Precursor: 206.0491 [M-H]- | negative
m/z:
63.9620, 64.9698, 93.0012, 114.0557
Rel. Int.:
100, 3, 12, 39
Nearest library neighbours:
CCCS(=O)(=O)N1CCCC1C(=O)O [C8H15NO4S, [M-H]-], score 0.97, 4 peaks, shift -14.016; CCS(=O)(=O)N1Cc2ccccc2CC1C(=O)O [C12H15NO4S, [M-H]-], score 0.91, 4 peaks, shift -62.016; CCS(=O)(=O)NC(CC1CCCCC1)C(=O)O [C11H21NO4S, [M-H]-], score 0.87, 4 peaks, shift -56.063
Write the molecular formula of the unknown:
C7H13NO4S
Structural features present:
carboxylic acid; sulfonamide; pyrrolidine
Write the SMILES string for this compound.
CCS(=O)(=O)N1CCCC1C(=O)O
Which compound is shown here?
N-(ethylsulfonyl)-DL-proline
Instrument:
Orbitrap ID-X
Energy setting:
NCE 60
